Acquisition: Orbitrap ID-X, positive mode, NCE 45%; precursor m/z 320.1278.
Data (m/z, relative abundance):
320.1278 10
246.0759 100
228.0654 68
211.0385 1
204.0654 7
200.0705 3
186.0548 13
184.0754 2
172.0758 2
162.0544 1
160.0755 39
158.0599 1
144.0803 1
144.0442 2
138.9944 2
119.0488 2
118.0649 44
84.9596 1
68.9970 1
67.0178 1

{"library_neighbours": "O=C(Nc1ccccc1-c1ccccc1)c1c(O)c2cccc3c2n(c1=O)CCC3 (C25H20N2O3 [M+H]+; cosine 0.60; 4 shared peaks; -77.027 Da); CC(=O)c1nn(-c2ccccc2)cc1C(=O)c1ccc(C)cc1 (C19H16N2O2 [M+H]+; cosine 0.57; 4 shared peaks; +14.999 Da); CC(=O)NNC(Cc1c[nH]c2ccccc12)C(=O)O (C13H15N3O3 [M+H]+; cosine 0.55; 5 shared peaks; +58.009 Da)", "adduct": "[M+H]+", "neutral_mass": "319.1208", "formula": "C20H17NO3", "fragments": "228.0654 C13H10NO3+, 200.0705 C12H10NO2+, 186.0548 C11H8NO2+, 160.0755 C10H10NO+", "smiles": "CC(=O)c1c(O)cc(=O)n(-c2ccccc2)c1-c1ccc(C)cc1", "name": "5-acetyl-4-hydroxy-6-(4-methylphenyl)-1-phenyl-2(1H)-pyridinone"}
